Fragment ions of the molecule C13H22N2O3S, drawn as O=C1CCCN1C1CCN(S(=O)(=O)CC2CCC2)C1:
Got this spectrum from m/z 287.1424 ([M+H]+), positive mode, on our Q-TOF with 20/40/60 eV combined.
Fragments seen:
strong (>30%): 155.1183 183.0592 287.1422
medium (5-30%): 70.0652 86.0603 126.0921 127.0869 138.0922 150.0792 201.0699
weak (<5%): 68.0500 69.0341 69.0701 95.0610 98.0068 110.0607 116.0167 121.0772 124.0766 223.1802
CCS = 163.2
